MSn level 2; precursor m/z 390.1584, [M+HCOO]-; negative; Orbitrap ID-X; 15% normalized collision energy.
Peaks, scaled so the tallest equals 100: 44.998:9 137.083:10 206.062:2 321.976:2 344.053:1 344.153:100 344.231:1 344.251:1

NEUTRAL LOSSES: CH2O2 (formic acid from the adduct) to 344.153
FORMULA: C17H20FN5O2
SMILES: Cc1nc2n(n1)CCN(C(=O)NC1CCCOc3cc(F)ccc31)C2
